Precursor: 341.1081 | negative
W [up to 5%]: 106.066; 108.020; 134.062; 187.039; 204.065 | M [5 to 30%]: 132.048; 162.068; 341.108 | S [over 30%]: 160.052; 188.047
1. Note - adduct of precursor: [M-H]-
2. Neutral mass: 342.1150
3. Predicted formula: C17H18N4O2S
4. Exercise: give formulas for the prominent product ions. 188.047 C9H6N3O2-, 162.068 C8H8N3O-, 160.052 C8H6N3O-
5. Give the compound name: 2-{5-methyl-7-oxo-4H,7H-pyrazolo[1,5-a]pyrimidin-6-yl}-N-(4,5,6,7-tetrahydro-1-benzothiophen-4-yl)acetamide
6. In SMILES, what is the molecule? Cc1[nH]c2ccnn2c(=O)c1CC(=O)NC1CCCc2sccc21
7. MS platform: Bruker timsTOF Pro 2
8. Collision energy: 40 eV
9. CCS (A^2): 179.3
